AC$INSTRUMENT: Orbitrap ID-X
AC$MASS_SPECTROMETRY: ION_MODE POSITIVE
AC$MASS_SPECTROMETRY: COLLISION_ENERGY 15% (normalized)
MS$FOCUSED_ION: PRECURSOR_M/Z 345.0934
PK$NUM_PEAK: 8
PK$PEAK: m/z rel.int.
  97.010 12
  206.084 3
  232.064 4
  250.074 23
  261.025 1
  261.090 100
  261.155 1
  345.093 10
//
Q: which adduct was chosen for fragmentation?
[M+H]+
Formulas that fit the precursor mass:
C9H18ClF5N4S (+0.1 ppm), C19H14F2O4 (+0.3 ppm), C14H20N2O4S2 (-0.9 ppm), C15H13FN6OS (+1.6 ppm), C14H24Cl2FO2P (-4.0 ppm); 49 CHNOPSFCl formulas within 5 ppm
Formula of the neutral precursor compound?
C14H20N2O4S2
In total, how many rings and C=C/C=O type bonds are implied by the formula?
6
Please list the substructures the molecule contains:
sulfone; urea; morpholine; thiophene
Structure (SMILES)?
O=C(NCc1cccs1)N1CCOC2(CCS(=O)(=O)CC2)C1
